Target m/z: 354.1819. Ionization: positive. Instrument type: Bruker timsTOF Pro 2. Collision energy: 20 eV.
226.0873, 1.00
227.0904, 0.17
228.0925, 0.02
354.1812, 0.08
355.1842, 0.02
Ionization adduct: [M+H]+
Which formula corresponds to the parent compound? C20H23N3O3
What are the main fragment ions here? 226.0873 C14H12NO2+
Number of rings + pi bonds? 11
Compound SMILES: COc1ccc(Nc2ccccc2C(=O)N2CCNC(=O)CC2C)cc1
What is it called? 1-{2-[(4-methoxyphenyl)amino]benzoyl}-7-methyl-1,4-diazepan-5-one
